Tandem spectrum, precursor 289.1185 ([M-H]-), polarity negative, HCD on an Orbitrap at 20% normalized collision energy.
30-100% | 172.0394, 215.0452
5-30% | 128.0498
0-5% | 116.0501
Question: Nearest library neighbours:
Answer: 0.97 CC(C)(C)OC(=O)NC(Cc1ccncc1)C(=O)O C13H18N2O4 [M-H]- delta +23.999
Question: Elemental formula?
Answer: C15H18N2O4
Question: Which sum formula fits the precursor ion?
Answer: C15H17N2O4-
Question: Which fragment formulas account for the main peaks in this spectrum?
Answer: 215.0452 C11H7N2O3-, 172.0394 C10H6NO2-, 128.0498 C9H6N-
Question: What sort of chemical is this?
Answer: Carboxylic acids and derivatives
Question: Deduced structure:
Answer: CC(C)(C)OC(=O)NC(Cc1ccc(C#N)cc1)C(=O)O
